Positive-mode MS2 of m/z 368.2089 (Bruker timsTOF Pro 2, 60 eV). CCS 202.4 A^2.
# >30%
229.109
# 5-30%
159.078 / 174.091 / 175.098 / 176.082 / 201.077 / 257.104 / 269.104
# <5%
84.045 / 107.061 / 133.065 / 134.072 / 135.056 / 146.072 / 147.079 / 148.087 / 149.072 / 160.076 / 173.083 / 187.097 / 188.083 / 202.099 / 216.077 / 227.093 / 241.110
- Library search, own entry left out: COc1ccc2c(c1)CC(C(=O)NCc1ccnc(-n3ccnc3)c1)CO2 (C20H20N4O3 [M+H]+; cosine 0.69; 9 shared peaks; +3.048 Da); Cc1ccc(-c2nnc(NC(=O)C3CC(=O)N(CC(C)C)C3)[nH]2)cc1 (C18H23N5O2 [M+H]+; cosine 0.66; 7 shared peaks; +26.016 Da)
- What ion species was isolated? [M+H]+
- Monoisotopic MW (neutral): 367.2008
- Which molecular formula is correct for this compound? C20H25N5O2
- Calculated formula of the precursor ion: C20H26N5O2+
- Annotate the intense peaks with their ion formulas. 257.104 C13H13N4O2+; 229.109 C12H13N4O+; 175.098 C9H11N4+
- To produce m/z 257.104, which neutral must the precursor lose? C7H13N
- Structure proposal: Cn1cnnc1-c1ccc(NC(=O)C2CC(=O)N(C3CCCCC3)C2)cc1
